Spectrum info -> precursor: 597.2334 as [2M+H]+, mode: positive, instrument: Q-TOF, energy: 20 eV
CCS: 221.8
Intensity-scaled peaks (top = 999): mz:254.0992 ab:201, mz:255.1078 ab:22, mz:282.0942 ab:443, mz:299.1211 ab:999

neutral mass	298.1129
formula	C14H16F2N2O3
precursor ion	C28H33F4N4O6+
name	(2S,4S)-1-[2-(2,4-difluorophenyl)acetyl]-4-methoxypyrrolidine-2-carboxamide
smiles	COC1CC(C(N)=O)N(C(=O)Cc2ccc(F)cc2F)C1
